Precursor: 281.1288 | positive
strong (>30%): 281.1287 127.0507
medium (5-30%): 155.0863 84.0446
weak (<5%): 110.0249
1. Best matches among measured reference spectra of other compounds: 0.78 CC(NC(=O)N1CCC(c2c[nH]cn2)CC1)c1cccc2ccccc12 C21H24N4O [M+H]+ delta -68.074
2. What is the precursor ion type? [M+H]+
3. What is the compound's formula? C17H16N2O2
4. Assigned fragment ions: 155.0863 C12H11+; 127.0507 C5H7N2O2+; 84.0446 C4H6NO+
5. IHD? 11
6. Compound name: 4-methyl-N-[1-(naphthalen-2-yl)ethyl]-1,3-oxazole-5-carboxamide
7. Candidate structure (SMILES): c1ccc2ccc(C(C)NC(=O)c3ocnc3C)cc2c1
8. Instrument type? Bruker timsTOF Pro 2
9. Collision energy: 20 eV
10. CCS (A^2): 178.6
